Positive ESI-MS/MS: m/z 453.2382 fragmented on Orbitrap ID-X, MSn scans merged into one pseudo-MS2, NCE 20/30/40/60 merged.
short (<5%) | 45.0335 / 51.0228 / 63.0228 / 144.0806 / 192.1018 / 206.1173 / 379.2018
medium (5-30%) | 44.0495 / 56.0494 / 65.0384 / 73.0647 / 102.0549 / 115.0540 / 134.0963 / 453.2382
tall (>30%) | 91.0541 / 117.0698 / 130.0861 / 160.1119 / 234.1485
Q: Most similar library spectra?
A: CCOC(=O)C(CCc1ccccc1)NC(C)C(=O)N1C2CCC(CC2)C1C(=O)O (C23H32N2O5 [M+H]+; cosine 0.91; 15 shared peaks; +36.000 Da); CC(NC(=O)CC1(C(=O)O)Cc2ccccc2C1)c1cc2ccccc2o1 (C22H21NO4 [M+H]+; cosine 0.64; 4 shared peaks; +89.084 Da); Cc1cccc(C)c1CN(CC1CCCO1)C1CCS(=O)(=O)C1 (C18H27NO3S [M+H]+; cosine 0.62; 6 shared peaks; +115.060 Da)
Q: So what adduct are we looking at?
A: [M+H]+
Q: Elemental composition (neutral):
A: C26H32N2O5
Q: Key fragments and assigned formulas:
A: 234.1485 C14H20NO2+; 160.1119 C11H14N+; 130.0861 C6H12NO2+; 117.0698 C9H9+; 91.0541 C7H7+
Q: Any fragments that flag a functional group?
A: 91.0541 = benzyl/tropylium
Q: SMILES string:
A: C(=O)(O)CN(C(=O)C(C)NC(CCc1ccccc1)C(=O)OCC)C1Cc2ccccc2C1
Q: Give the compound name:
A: Delapril
